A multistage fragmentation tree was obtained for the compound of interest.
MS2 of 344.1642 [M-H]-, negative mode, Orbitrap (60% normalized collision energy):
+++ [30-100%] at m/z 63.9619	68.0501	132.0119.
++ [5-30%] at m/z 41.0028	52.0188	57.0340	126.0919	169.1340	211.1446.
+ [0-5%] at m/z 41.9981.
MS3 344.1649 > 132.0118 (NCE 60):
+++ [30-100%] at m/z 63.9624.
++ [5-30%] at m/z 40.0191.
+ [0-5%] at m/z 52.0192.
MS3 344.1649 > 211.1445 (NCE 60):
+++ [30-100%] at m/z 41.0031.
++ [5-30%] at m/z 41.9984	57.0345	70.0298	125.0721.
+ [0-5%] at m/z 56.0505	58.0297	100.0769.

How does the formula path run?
C15H26N3O4S- -(C11H20N2O2)-> C4H6NO2S-
C15H26N3O4S- -(C4H7NO2S)-> C11H19N2O2-
1. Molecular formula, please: C15H27N3O4S
2. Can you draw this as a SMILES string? CC(C)N1C(=O)CN(C(=O)CC2(C)CCS(=O)(=O)N2)CC1(C)C
